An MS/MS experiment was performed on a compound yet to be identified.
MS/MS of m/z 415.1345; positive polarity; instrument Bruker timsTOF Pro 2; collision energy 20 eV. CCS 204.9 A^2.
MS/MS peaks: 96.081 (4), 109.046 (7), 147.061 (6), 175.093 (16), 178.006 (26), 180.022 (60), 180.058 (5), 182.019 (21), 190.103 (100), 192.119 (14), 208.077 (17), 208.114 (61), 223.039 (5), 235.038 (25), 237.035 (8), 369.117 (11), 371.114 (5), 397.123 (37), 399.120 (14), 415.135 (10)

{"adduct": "[M+H]+", "formula": "C21H20ClFN4O2", "smiles": "O=C(c1cn(-c2ccc(Cl)cc2)nn1)N1CCC(O)(Cc2ccc(F)cc2)CC1", "name": "1-[1-(4-chlorophenyl)-1H-1,2,3-triazole-4-carbonyl]-4-[(4-fluorophenyl)methyl]piperidin-4-ol"}
